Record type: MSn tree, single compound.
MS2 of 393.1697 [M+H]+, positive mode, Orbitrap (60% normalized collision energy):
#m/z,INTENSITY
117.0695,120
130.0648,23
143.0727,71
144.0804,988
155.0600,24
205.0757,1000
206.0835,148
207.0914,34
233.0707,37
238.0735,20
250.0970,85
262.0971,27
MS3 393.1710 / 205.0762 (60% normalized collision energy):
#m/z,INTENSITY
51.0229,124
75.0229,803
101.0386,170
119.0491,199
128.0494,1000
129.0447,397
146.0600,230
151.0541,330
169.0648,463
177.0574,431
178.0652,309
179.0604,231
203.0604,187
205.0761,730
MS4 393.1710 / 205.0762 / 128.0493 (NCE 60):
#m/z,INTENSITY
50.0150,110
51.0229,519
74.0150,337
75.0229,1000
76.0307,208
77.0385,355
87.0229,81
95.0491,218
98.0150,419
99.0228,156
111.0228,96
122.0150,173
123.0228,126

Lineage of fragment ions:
C25H21N4O+, minus C11H12N2O gives C14H9N2+, minus C5H3N gives C9H6N+
Question: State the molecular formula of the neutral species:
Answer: C25H20N4O
Question: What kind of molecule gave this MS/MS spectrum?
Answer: Quinoline carboxamides
Question: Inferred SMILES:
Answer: O=C(NCCc1c[nH]c2ccccc12)c1cc(-c2cccnc2)nc2ccccc12
